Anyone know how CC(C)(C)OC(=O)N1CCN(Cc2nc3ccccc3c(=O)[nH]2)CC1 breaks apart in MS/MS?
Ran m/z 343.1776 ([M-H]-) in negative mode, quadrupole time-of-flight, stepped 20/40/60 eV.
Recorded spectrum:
strong (>30%): 158.0488 [C9H6N2O-] 243.1260 [C13H15N4O-] 343.1783 [C18H23N4O3-]
medium (5-30%): 159.0563 [C9H7N2O-]
weak (<5%): 186.0675 [C10H8N3O-]
CCS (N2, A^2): 191.9
